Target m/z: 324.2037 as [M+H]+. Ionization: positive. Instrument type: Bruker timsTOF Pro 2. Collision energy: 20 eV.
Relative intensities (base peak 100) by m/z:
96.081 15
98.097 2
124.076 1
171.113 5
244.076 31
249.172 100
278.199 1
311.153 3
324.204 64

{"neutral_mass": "323.1957", "formula": "C15H25N5O3", "precursor_ion": "C15H26N5O3+", "fragments": "249.172 C13H21N4O+; 171.113 C8H15N2O2+; 96.081 C6H10N+", "smiles": "CCCn1[nH]ccc1=NC(=O)CN1CCC(C)(NCC(=O)O)C1"}
